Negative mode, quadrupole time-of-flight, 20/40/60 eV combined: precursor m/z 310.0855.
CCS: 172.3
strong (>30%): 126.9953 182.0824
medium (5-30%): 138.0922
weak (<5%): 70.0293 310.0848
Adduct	[M-H]-
Neutral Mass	311.0924
Candidate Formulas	C15H18ClNO4 (+1.1 ppm), C6H17ClF3N7S (+6.7 ppm), C8H12F3N7O3 (-8.3 ppm), C16H16F3NS (-8.9 ppm), C11H14ClN7O2 (+9.7 ppm); 51 CHNOPSFCl formulas within 10 ppm
Formula	C15H18ClNO4
Fragments	182.0824 C9H12NO3-, 138.0922 C8H12NO-, 126.9953 C6H4ClO-
Smiles	CC1(C(=O)O)CCN(C(=O)CCOc2ccccc2Cl)C1
